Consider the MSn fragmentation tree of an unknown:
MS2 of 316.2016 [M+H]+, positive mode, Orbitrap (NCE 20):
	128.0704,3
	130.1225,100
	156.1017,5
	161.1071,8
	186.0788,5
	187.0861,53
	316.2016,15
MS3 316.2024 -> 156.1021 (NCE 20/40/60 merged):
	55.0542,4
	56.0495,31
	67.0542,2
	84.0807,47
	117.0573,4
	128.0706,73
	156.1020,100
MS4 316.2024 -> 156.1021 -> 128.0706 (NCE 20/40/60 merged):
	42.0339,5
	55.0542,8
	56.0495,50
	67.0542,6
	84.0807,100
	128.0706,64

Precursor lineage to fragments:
C18H26N3O2+ -(C10H12N2)-> C8H14NO2+ -(C2H4)-> C6H10NO2+
- From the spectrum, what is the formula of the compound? C18H25N3O2
- Canonical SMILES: CCn1cc(NC(=O)N2CCCCC2CCO)c2ccccc21
